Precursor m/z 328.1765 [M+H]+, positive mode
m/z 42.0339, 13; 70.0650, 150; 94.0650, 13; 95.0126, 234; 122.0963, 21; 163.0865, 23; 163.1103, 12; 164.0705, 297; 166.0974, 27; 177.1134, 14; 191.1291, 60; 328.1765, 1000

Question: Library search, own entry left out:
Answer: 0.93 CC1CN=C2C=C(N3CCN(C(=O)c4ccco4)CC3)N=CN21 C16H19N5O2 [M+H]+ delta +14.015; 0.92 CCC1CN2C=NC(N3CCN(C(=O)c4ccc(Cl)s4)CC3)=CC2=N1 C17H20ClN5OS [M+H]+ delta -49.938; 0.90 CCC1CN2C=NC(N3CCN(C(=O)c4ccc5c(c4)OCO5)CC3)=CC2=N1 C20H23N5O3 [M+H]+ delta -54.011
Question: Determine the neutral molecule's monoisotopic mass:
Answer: 327.1695
Question: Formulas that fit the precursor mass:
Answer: C13H26FNO7 (-0.3 ppm), C17H21N5O2 (-0.9 ppm), C14H25ClF3N3 (+1.0 ppm), C14H22FN5O3 (-4.4 ppm); 14 CHNOPSFCl formulas within 5 ppm
Question: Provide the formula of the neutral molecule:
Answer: C17H21N5O2
Question: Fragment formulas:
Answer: 191.1291 C10H15N4+, 164.0705 C9H10NO2+, 95.0126 C5H3O2+, 70.0650 C4H8N+
Question: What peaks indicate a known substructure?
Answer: 70.0650 = pyrrolinium (proline/pyrrolidine immonium)
Question: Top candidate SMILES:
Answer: O=C(c1ccco1)N1CCN(c2cnnc(N3CCCC3)c2)CC1
Question: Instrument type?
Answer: Orbitrap ID-X, MSn scans merged into one pseudo-MS2
Question: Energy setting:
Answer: NCE 20/40/60 merged
